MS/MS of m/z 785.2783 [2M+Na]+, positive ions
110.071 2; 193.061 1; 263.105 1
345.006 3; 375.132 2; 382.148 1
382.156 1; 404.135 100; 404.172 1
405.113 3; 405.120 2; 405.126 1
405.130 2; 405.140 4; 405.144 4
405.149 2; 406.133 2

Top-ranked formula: C19H19N5O4
Give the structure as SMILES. CC1NC(C(=O)Nc2cccc(OCC(N)=O)c2)=NN(c2ccccc2)C1=O
Instrument: Bruker timsTOF Pro 2
CE: 60 eV
CCS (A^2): 268.1
